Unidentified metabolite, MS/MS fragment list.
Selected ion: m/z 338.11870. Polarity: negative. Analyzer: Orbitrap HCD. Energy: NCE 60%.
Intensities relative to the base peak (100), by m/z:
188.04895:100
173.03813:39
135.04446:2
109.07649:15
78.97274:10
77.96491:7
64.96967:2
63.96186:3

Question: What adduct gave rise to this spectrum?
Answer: [M-H]-
Question: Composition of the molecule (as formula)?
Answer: C15H21N3O4S
Question: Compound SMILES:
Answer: Cc1nn(C)c(C)c1S(=O)(=O)NCC1(O)CCCc2occc21
